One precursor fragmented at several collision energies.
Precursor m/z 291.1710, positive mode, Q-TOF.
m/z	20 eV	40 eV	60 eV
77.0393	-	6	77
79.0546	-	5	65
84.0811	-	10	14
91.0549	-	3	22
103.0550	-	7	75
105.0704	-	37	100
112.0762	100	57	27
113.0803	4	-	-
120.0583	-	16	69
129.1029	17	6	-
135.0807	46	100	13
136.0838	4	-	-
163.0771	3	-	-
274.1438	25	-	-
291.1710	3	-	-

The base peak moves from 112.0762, C6H10NO+, at the lowest energy to 105.0704, C8H9+, at the highest.
ADDUCT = [M+H]+
FRAGMENTS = 274.1438 C16H20NO3+; 135.0807 C9H11O+; 129.1029 C6H13N2O+; 120.0583 C8H8O+; 112.0762 C6H10NO+; 105.0704 C8H9+; 103.0550 C8H7+; 91.0549 C7H7+
FORMULA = C16H22N2O3
SMILES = COc1cccc(C(C)C(=O)N(C)C2CC(C(N)=O)C2)c1
